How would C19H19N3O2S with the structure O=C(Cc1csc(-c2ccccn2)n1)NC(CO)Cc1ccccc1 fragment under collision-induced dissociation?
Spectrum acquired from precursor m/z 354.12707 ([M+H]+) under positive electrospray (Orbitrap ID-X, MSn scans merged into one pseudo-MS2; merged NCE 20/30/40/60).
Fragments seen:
Big peaks: 70.99488,91.05406 [C7H7+],117.06982 [C9H9+],175.03245 [C9H7N2S+],202.04350 [C10H8N3S+],336.11670 [C19H18N3OS+]. Mid-size peaks: 44.97934,221.03823.
